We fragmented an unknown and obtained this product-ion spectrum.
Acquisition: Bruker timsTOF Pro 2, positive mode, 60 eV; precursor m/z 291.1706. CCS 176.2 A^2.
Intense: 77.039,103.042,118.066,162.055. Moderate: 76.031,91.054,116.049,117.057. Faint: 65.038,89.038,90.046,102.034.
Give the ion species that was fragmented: [M+H]+
Are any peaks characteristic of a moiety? 91.054 = benzyl/tropylium, 77.039 = phenyl
Predicted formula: C16H22N2O3
Translate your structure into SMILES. Cn1c(=O)oc2cc(CNCC3CCC(C)(C)O3)ccc21
Name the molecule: 6-({[(5,5-dimethyloxolan-2-yl)methyl]amino}methyl)-3-methyl-2,3-dihydro-1,3-benzoxazol-2-one
